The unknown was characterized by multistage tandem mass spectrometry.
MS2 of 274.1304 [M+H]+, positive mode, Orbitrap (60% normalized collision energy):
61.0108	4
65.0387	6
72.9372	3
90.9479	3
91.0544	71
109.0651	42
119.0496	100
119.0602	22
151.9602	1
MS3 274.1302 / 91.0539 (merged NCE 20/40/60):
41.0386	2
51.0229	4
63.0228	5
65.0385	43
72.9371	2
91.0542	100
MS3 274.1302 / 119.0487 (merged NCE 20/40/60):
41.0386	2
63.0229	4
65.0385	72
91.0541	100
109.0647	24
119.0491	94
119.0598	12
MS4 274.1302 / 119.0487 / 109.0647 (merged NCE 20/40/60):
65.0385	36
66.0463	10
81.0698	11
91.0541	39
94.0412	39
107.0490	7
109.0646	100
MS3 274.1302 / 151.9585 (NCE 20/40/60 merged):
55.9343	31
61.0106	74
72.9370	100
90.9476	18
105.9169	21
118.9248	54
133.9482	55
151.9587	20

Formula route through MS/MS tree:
C13H16N5O2+, minus C6H9N5O2 gives C7H7+
C13H16N5O2+, minus C5H9N5O gives C8H7O+
{"formula": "C13H15N5O2", "smiles": "Cc1ccc(C(=O)N2CCOC(c3nn[nH]n3)C2)cc1"}
